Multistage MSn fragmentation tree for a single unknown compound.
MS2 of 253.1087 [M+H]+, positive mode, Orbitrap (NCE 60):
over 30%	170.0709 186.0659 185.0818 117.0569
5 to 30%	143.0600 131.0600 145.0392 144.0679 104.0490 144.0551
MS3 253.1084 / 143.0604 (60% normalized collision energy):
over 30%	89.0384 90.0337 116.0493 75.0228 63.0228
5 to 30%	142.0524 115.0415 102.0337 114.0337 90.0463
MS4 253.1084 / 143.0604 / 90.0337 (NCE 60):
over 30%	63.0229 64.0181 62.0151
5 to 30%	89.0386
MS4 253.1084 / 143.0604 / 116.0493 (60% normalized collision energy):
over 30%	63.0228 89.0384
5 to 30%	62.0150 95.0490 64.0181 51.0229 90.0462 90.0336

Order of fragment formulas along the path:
C14H13N4O+, minus C5H6N2O gives C9H7N2+, minus C3H3N gives C6H4N+
C14H13N4O+, minus C5H6N2O gives C9H7N2+, minus CHN gives C8H6N+
Give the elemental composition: C14H12N4O. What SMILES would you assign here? c1cc(-c2noc(C3CC3)n2)cc(-n2ccnc2)c1.
